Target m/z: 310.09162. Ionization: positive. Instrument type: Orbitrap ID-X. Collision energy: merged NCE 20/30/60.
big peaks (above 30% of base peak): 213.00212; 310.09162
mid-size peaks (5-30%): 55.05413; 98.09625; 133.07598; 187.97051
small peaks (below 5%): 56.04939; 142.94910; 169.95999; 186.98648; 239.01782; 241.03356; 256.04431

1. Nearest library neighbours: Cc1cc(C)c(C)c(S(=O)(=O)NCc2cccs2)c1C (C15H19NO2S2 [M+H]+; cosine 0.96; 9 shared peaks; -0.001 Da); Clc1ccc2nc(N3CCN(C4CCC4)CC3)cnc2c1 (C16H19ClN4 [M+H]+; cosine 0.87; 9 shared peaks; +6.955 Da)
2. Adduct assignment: [M+H]+
3. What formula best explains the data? C14H20BrN3
4. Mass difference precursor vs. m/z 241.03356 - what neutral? C4H7N
5. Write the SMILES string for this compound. Cc1nc(N2CCN(CC3CC3)CC2)ccc1Br
